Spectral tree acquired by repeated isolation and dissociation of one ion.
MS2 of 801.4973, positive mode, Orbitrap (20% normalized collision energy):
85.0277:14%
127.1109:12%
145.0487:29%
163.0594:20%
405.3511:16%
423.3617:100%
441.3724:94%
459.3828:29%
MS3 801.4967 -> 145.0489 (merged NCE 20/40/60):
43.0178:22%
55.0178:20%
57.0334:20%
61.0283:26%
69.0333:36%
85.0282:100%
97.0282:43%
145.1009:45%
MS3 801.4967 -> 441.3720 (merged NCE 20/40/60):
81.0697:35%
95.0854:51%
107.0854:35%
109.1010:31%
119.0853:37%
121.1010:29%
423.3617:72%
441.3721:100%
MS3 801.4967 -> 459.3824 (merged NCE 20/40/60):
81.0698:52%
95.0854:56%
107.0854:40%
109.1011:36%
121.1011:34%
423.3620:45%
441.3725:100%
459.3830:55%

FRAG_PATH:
C42H73O14+ -(C36H64O10)-> C6H9O4+
C42H73O14+ -(C12H24O12)-> C30H49O2+
C42H73O14+ -(C12H22O11)-> C30H51O3+
{"adduct": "[M+H]+", "formula": "C42H72O14", "class": "Steroidal glycosides", "name": "Mogroside II-A2", "smiles": "CC(CCC(O)C(C)(C)O)C1CCC2(C)C3CC=C4C(CCC(OC5OC(COC6OC(CO)C(O)C(O)C6O)C(O)C(O)C5O)C4(C)C)C3(C)C(O)CC12C"}
